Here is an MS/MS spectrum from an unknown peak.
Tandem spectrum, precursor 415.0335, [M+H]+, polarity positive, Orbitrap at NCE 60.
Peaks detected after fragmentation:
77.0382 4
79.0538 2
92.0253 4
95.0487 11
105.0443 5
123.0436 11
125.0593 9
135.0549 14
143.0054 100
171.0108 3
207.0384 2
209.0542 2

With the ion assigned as [M+H]+, the free molecule has mass 415.0335 - 1.0073 = 414.0262.
Formula: C17H16ClFN2O3S2, -3.1 ppm, RDBE 10 (one of 158 candidates at 5 ppm).
Given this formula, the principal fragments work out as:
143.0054 C7H5ClF+, loss of C10H12N2O3S2
95.0487 C6H7O+, loss of C11H10ClFN2O2S2
77.0382 C6H5+, loss of C11H12ClFN2O3S2; phenyl
Q: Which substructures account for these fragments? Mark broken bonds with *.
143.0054 *Cc1c(F)cccc1Cl
95.0487 *Oc1ccc(*)cc1
77.0382 *c1ccc(*)cc1
Hence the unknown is COc1ccc(S(=O)(=O)N2CCN=C2SCc2c(F)cccc2Cl)cc1, corresponding to C17H16ClFN2O3S2.
